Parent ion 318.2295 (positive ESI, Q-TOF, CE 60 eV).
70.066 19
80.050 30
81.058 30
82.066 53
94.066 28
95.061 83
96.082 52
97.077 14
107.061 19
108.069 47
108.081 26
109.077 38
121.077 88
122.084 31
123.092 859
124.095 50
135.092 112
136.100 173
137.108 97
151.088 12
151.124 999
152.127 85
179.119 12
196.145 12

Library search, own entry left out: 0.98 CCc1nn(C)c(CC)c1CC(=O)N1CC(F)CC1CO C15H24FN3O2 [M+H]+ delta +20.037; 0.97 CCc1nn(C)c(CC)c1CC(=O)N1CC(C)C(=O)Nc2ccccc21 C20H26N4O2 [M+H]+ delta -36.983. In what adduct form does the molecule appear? [M+H]+. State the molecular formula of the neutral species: C17H27N5O. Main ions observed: 151.124 C9H15N2+, 136.100 C8H12N2+, 123.092 C7H11N2+. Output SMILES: CCc1nn(C)c(CC)c1CC(=O)NC(C)c1cnn(C)c1C.
